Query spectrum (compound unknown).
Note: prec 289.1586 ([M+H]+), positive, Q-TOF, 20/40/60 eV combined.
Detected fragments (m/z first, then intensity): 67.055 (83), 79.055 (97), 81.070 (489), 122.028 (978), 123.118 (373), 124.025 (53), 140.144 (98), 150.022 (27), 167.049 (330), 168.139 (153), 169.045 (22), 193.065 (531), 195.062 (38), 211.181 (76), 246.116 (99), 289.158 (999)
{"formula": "C13H24N2O3S", "groups": "amide; sulfonamide; pyrrolidine", "smiles": "CC1CC2CCCCC2N1C(=O)CN(C)S(C)(=O)=O"}
